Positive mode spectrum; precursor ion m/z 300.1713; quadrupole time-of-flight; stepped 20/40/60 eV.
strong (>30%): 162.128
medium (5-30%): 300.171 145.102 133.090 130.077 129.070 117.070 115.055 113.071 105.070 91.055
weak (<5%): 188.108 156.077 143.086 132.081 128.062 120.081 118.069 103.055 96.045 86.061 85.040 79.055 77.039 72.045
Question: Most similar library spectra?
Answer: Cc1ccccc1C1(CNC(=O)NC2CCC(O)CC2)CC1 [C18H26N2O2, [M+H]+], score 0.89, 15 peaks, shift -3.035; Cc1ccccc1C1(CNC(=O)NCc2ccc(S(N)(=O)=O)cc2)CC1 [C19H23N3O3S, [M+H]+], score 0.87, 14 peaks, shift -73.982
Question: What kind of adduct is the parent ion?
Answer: [M+H]+
Question: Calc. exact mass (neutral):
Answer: 299.1634
Question: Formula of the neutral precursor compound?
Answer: C17H21N3O2
Question: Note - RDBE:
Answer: 9
Question: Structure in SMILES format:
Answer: Cc1ccccc1C1(CNC(=O)Nc2c(C)noc2C)CC1
